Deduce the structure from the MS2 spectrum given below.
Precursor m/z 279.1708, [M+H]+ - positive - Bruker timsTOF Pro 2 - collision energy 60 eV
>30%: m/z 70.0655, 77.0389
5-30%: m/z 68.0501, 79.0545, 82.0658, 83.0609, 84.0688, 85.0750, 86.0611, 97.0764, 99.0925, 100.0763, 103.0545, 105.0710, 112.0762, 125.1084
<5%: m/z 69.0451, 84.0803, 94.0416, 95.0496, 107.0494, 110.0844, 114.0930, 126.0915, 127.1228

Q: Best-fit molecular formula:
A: C15H22N2O3
Q: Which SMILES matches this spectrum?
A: CC(=O)N1CCN(CC(O)COc2ccccc2)CC1
Q: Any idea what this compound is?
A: 1-[4-(2-hydroxy-3-phenoxypropyl)piperazin-1-yl]ethan-1-one
